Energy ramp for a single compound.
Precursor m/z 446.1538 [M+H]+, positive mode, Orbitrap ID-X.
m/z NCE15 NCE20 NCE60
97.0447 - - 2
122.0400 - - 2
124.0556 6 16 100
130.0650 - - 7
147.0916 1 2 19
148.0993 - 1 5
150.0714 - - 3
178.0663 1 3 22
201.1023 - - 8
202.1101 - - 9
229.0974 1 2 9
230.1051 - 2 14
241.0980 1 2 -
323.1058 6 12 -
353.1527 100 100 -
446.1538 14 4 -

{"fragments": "323.1058 C15H19N2O4S+, 230.1051 C13H14N2O2+, 178.0663 C10H9FNO+, 147.0916 C9H11N2+, 124.0556 C7H7FN+", "formula": "C22H24FN3O4S", "smiles": "CCS(=O)(=O)N1CCCc2cc(NC(=O)C3CC(=O)N(c4ccc(F)cc4)C3)ccc21"}
